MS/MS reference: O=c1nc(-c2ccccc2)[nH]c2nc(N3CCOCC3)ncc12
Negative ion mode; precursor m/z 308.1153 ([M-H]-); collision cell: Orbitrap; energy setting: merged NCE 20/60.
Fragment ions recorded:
(211.0622 3.1)
(223.0624 4.8) (C12H7N4O-)
(236.0691 3.6)
(237.0780 2.8) (C13H9N4O-)
(239.0572 9.3)
(252.0891 3.4) (C13H10N5O-)
(262.0735 14.6) (C14H8N5O-)
(264.0891 22.9) (C14H10N5O-)
(278.1048 10.0) (C15H12N5O-)
(290.1050 7.4) (C16H12N5O-)
(308.1155 100.0) (C16H14N5O2-)
